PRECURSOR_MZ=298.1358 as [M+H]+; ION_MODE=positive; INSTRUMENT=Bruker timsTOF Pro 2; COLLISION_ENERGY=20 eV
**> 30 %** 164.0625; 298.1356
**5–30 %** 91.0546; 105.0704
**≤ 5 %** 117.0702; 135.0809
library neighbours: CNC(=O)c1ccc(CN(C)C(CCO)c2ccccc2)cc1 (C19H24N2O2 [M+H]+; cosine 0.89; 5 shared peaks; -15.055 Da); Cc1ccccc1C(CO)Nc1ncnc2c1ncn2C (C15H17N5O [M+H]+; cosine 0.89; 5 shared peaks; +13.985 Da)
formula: C17H16FN3O
diagnostic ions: 91.0546 = benzyl/tropylium
smiles: OCCC(Nc1ncnc2ccc(F)cc12)c1ccccc1
